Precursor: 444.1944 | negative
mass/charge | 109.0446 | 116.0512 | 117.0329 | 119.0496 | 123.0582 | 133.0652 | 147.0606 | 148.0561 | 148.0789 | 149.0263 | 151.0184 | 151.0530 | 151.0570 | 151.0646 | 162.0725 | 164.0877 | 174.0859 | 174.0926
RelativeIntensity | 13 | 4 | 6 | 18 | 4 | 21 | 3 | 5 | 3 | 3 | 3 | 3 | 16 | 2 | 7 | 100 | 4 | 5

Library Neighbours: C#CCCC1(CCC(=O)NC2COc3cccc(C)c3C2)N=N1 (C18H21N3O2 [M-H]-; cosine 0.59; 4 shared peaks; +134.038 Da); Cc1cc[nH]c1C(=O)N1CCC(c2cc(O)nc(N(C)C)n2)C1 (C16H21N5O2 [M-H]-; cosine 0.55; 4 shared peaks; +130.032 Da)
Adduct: [M+HCOO]-
Neutral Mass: 399.1958
Formula: C22H26FN3O3
Fragments: 164.0877 C10H11FN-, 151.0570 C9H8FO-, 133.0652 C9H9O-, 119.0496 C8H7O-, 109.0446 C7H6F-
Smiles: Cc1cc(C2CN(C(=O)NCc3ccc(OCC4CC4)nc3)CCO2)ccc1F
Instrument: Bruker timsTOF Pro 2
Collision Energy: 60 eV
Ccs: 227.9
